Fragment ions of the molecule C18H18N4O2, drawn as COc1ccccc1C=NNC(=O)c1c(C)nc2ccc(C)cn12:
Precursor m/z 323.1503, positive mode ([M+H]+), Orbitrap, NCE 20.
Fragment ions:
strong (>30%): 323.1500
medium (5-30%): 147.0914 190.0972
weak (<5%): 188.0817
